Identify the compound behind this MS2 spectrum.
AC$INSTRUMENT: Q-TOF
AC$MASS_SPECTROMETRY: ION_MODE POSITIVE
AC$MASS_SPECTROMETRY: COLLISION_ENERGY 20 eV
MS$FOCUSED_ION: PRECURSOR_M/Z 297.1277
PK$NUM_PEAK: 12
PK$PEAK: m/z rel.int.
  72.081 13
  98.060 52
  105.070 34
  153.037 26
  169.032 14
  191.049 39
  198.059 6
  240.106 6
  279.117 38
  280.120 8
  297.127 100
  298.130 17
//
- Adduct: [M+H]+
- Which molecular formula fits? C14H20N2O3S
- Name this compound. 2,5-dimethyl-N-[2-oxo-2-(pyrrolidin-1-yl)ethyl]benzene-1-sulfonamide
- 2D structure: Cc1ccc(C)c(S(=O)(=O)NCC(=O)N2CCCC2)c1
